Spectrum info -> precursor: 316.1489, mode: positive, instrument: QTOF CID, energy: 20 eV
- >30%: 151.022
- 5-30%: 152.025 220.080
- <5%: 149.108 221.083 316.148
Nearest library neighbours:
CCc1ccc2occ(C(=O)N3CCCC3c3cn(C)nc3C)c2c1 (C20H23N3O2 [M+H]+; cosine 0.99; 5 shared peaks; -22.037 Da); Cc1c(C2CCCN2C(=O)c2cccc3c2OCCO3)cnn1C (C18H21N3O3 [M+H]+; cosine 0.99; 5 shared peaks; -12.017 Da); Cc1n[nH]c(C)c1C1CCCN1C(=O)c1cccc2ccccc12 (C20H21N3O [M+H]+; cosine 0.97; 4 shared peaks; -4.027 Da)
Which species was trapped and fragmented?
[M+H]+
Proposed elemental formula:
C17H21N3OS
Key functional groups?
amide, thioether, benzene ring, pyrrolidine, pyrazole
Name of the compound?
3,5-dimethyl-4-{1-[2-(methylsulfanyl)benzoyl]pyrrolidin-2-yl}-1H-pyrazole
Annotation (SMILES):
CSc1ccccc1C(=O)N1CCCC1c1c(C)n[nH]c1C
